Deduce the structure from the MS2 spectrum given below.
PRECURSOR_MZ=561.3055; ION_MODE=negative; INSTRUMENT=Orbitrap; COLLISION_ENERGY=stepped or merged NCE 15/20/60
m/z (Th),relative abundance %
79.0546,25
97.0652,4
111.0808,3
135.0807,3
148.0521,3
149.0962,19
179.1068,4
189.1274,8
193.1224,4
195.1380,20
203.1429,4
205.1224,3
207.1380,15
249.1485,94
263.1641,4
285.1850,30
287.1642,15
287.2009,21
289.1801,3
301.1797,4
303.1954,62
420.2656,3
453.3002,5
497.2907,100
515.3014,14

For [M+HCOO]- the neutral molecule weighs 561.3055 - 44.9982 = 516.3073.
Considering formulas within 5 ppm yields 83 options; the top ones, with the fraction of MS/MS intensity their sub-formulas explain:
C29H47F3S2 +0.3 ppm, 97%
C31H43ClF2N2 -1.9 ppm, 97%
C24H37FN10O2 -2.3 ppm, 97%
C30H44O7 -2.7 ppm, 100%
Taking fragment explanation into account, C30H44O7 ranks highest (-2.7 ppm; RDBE 9).
Taking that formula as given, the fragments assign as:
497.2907 C30H41O6-, loss of CH4O3
303.1954 C19H27O3-, loss of C12H18O6
287.2009 C19H27O2-, loss of C12H18O7
287.1642 C18H23O3-, loss of C13H22O6
285.1850 C19H25O2-, loss of C12H20O7
249.1485 C15H21O3-, loss of C16H24O6
195.1380 C12H19O2-, loss of C19H26O7
149.0962 C10H13O-, loss of C21H32O8
79.0546 C6H7-, loss of C25H38O9
Structural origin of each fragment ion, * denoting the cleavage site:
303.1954 *C1(C)CC(=O)C2=C(C(O)CC3C2(C)CCC(O)C3(C)C)C1(*)C
249.1485 *CC(=O)C1=C(*)C(O)CC2C1(C)CCC(O)C2(C)C
It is Ganoderic acid B, C30H44O7; SMILES string CC(CC(=O)CC(C)C1CC(=O)C2(C)C3=C(C(=O)CC12C)C1(C)CCC(O)C(C)(C)C1CC3O)C(=O)O.
State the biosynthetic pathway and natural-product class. Terpenoids / Triterpenoids / Lanostane, Tirucallane and Euphane triterpenoids
